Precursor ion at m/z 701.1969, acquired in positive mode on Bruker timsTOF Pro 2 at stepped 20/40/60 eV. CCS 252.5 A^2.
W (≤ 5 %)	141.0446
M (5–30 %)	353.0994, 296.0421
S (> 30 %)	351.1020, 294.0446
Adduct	[2M+H]+
Formula	C16H16ClFN4O2
Smiles	O=C(Nc1ccc(Cl)c(C(=O)NC2CC2)c1)c1cnn(CCF)c1
